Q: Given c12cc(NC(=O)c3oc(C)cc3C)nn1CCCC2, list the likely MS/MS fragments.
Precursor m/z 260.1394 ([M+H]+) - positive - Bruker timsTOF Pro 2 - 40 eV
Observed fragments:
strong (>30%): 122.036 [C5H4N3O+] 123.044 [C7H7O2+] 164.083 [C8H10N3O+] 242.130 [C14H16N3O+]
medium (5-30%): 97.066 [C6H9O+] 136.088 [C7H10N3+]
weak (<5%): 77.040 [C6H5+] 136.051 [C6H6N3O+] 198.103 [C12H12N3+] 200.119 [C12H14N3+] 214.134 [C13H16N3+]
CCS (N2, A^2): 161.8
